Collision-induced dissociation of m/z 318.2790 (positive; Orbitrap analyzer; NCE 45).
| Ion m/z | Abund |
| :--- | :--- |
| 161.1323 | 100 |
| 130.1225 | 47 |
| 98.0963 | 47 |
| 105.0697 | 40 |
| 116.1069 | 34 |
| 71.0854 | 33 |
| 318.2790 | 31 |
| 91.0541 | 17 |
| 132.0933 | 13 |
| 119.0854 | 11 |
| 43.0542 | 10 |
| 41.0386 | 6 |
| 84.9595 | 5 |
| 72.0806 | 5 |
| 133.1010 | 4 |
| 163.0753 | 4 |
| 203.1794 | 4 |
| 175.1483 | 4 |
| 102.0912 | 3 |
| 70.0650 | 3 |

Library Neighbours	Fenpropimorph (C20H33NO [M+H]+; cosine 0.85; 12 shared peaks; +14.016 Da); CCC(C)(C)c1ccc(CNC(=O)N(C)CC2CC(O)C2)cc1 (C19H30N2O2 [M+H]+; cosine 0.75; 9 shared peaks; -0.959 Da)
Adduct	[M+H]+
Neutral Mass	317.2719
Formula	C21H35NO
Fragments	161.1323 C12H17+, 130.1225 C7H16NO+, 98.0963 C6H12N+
Diagnostic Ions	91.0541 = benzyl/tropylium
Class	Benzene and substituted derivatives / Phenylpropanes
Groups	tertiary amine; benzene ring; morpholine
Smiles	CCC(C)(C)c1ccc(CC(C)CN2CC(C)OC(C)C2)cc1
Name	Amorolfine
